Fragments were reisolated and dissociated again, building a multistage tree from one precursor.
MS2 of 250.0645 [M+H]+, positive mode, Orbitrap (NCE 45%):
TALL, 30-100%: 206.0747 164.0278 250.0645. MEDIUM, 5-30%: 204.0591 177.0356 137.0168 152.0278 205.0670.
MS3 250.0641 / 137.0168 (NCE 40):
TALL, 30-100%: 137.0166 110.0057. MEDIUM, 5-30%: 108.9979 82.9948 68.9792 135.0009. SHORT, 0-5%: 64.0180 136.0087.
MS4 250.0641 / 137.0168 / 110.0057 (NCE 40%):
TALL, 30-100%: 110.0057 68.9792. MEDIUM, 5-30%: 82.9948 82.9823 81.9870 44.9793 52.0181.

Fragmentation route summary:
C11H12N3O2S+, minus C5H7NO2 gives C6H5N2S+, minus CHN gives C5H4NS+
Question: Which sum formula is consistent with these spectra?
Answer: C11H11N3O2S
Question: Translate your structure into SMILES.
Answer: O=C(O)C1CCCN1c1ncnc2sccc12
